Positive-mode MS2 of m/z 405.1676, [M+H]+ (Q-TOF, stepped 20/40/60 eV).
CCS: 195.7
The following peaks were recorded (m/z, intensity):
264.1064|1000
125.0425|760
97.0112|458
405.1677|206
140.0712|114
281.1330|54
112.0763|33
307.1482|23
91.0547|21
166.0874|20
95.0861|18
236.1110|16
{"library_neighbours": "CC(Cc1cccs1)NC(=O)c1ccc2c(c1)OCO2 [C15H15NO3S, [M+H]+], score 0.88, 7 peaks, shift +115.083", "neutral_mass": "404.1592", "formula": "C21H28N2O2S2", "precursor_ion": "C21H29N2O2S2+", "fragments": "264.1064 C14H18NO2S+, 125.0425 C7H9S+, 97.0112 C5H5S+", "smiles": "CC(Cc1cccs1)NC(=O)C1CCCC1C(=O)NC(C)Cc1cccs1"}
